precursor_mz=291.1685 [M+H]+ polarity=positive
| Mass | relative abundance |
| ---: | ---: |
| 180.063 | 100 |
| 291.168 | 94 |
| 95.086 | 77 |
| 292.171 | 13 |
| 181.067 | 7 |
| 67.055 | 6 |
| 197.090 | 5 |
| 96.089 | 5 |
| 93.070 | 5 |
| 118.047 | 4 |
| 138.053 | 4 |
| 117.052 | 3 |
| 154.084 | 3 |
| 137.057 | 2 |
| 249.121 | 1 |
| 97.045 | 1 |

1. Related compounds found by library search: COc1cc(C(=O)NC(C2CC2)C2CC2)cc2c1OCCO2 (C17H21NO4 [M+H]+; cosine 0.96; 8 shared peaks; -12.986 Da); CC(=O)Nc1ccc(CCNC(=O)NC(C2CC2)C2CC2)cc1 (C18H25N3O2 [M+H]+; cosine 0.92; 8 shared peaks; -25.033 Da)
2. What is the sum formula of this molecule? C14H21F3N2O
3. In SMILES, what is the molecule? O=C(NC(C1CC1)C1CC1)N1CCC(C(F)(F)F)CC1
4. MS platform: Bruker timsTOF Pro 2
5. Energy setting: 20 eV
6. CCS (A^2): 165.6
